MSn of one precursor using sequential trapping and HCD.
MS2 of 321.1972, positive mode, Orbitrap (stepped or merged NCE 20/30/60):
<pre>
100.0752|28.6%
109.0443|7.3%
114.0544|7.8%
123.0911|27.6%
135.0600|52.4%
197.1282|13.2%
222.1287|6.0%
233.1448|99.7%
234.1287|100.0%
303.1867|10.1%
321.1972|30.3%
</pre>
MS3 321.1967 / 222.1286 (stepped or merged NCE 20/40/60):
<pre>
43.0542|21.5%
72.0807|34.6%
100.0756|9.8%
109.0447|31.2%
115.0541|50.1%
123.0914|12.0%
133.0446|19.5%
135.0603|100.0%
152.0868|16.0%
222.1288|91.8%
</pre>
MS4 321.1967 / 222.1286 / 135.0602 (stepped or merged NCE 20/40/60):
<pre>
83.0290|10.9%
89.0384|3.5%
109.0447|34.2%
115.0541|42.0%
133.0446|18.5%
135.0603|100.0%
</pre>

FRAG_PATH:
C18H26FN2O2+, minus C5H9NO gives C13H17FNO+, minus C4H9NO gives C9H8F+
ADDUCT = [M+H]+
FORMULA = C18H25FN2O2
SMILES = CC(C)C(=O)NCC(Cc1cccc(F)c1)N1CCCCC1=O
